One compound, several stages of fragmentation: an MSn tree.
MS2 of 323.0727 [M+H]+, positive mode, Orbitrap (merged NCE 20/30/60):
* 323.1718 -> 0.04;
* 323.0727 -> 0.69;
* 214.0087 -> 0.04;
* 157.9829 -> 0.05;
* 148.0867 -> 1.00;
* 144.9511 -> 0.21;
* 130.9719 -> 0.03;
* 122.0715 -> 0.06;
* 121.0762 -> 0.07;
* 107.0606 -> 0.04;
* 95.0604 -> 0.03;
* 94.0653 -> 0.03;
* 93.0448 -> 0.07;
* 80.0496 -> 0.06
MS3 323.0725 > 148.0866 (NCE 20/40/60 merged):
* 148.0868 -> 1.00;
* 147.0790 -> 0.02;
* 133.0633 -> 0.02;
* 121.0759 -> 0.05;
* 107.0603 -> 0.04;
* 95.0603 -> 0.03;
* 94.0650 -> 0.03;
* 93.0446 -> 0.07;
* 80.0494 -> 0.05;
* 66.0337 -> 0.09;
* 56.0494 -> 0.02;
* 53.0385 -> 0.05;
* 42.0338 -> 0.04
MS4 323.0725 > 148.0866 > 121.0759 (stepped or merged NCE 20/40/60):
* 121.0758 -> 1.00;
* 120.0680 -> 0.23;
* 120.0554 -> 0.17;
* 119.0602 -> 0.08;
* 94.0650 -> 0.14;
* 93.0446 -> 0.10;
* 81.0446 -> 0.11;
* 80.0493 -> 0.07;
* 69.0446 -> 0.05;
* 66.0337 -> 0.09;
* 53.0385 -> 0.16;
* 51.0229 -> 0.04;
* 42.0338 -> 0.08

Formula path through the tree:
C14H16ClN4OS+ -(C6H6ClNOS)-> C8H10N3+ -(CHN)-> C7H9N2+
{"formula": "C14H15ClN4OS", "name": "5-chloro-N-methyl-N-[1-(6-methylpyridazin-3-yl)azetidin-3-yl]thiophene-2-carboxamide", "smiles": "Cc1ccc(N2CC(N(C)C(=O)c3ccc(Cl)s3)C2)nn1"}
